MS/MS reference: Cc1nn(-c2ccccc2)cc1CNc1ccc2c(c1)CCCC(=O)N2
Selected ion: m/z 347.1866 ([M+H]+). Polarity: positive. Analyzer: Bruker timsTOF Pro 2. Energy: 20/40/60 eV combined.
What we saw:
69.0572 -> I=5 C4H7N+; 77.0386 -> I=7 C6H5+; 103.0543 -> I=4 C8H7+; 104.0503 -> I=8 C7H6N+; 115.0540 -> I=5 C9H7+; 130.0654 -> I=24 C9H8N+; 143.0733 -> I=7 C10H9N+; 144.0812 -> I=25 C10H10N+; 159.0921 -> I=7 C10H11N2+; 171.0923 -> I=76 C11H11N2+; 189.1026 -> I=11 C11H13N2O+; 347.1871 -> I=100 C21H23N4O+
